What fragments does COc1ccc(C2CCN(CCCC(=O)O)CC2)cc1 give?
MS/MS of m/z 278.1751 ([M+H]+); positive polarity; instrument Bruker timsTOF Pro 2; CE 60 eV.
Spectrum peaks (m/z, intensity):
70.0659 462 C4H8N+
77.0404 251 C6H5+
82.0659 290 C5H8N+
84.0822 214 C5H10N+
87.0450 999 C4H7O2+
91.0550 711 C7H7+
98.0606 300 C5H8NO+
103.0549 334 C8H7+
104.0636 214 C8H8+
105.0707 287 C8H9+
107.0497 149 C7H7O+
115.0546 454 C9H7+
118.0426 191 C8H6O+
121.0659 436 C8H9O+
128.0628 185 C10H8+
131.0500 353 C9H7O+
132.0577 327 C9H8O+
133.0653 704 C9H9O+
145.0658 168 C10H9O+
147.0822 198 C10H11O+
Collision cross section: 169.5
